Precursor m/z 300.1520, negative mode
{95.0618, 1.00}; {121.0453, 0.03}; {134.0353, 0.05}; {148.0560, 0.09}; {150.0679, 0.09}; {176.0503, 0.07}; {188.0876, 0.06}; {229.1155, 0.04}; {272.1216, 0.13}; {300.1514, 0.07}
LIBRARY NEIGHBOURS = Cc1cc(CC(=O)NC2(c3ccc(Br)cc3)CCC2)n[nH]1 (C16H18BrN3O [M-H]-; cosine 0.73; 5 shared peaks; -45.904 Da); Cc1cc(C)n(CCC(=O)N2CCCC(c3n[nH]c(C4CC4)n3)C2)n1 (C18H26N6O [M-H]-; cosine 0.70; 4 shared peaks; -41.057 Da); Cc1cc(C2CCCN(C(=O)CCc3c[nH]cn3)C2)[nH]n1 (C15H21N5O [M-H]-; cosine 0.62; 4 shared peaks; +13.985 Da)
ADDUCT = [M-H]-
NEUTRAL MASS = 301.1590
CANDIDATE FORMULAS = C17H20FN3O (+0.8 ppm), C9H19N9O3 (-6.0 ppm), C12H23N5O2S (+6.7 ppm); 21 CHNOPSFCl formulas within 10 ppm
FORMULA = C17H20FN3O
FRAGMENTS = 272.1216 C15H15FN3O-, 188.0876 C12H11FN-, 150.0679 C7H8N3O-, 148.0560 C9H7FN-, 95.0618 C5H7N2-
NEUTRAL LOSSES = C2H4 (ethylene) to 272.1216
SMILES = Cc1[nH]nc(C(=O)NCC2(c3ccc(F)cc3)CCC2)c1C
NAME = N-{[1-(4-fluorophenyl)cyclobutyl]methyl}-4,5-dimethyl-1H-pyrazole-3-carboxamide
INSTRUMENT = Bruker timsTOF Pro 2
COLLISION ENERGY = 40 eV
CCS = 177.6
